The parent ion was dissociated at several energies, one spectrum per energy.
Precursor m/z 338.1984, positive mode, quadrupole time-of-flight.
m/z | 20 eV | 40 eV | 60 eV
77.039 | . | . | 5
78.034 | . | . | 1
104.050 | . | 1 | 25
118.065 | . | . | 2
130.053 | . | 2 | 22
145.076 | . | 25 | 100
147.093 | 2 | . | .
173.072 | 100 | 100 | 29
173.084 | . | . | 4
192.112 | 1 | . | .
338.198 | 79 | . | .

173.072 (C10H9N2O+) is most intense at low collision energy but is overtaken by 145.076 (C9H9N2+) at high collision energy.
{"adduct": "[M+H]+", "fragments": "173.072 C10H9N2O+; 145.076 C9H9N2+; 130.053 C8H6N2+; 104.050 C7H6N+", "formula": "C19H23N5O", "smiles": "c1cc(C(=O)N2CCCC(c3cc(C)[nH]n3)C2)cc2nc(C)n(C)c12", "name": "1,2-dimethyl-5-[3-(5-methyl-1H-pyrazol-3-yl)piperidine-1-carbonyl]-1H-1,3-benzodiazole"}
